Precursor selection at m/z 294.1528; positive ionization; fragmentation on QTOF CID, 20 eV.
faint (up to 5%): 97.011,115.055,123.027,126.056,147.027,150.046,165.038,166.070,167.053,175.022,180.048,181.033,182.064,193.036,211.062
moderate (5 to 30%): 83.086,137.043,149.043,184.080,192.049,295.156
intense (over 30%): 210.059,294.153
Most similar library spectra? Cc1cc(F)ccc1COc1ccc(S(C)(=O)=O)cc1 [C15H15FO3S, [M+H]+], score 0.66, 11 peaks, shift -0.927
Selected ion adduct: [M+H]+
Best-fit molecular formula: C16H23NO2S
What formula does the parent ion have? C16H24NO2S+
Which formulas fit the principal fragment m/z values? 210.059 C10H12NO2S+, 192.049 C10H10NOS+, 184.080 C9H14NOS+, 149.043 C9H9S+, 137.043 C8H9S+
Substructure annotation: amide; alcohol; pyrrolidine; thiophene
Any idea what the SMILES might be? CC(C)(C(=O)N1CC(CO)C(c2ccsc2)C1)C1CC1
Name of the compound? 2-cyclopropyl-1-[(3S,4R)-3-(hydroxymethyl)-4-(thiophen-3-yl)pyrrolidin-1-yl]-2-methylpropan-1-one
